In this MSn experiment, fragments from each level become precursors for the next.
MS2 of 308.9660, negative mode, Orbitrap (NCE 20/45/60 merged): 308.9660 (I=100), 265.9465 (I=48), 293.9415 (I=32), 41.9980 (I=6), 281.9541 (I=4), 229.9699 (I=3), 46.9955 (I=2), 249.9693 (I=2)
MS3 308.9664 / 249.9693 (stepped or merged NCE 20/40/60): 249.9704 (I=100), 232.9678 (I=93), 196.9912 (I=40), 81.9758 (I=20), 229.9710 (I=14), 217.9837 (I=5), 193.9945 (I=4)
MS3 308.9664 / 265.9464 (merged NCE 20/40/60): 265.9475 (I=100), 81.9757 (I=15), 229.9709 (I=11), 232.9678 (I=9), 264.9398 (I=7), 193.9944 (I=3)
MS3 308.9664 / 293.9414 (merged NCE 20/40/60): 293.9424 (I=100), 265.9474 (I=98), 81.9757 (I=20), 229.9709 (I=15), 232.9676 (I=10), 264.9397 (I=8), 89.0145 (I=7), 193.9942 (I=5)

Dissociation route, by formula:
C13H7Cl2N2OS-, minus C2H3O gives C11H4Cl2N2S-
C13H7Cl2N2OS-, minus CH3 gives C12H4Cl2N2OS-
Question: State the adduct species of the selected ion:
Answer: [M-H]-
Question: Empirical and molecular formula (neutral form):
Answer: C13H8Cl2N2OS
Question: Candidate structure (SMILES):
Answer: CSc1cc(-c2ccc(Cl)cc2Cl)[nH]c(=O)c1C#N
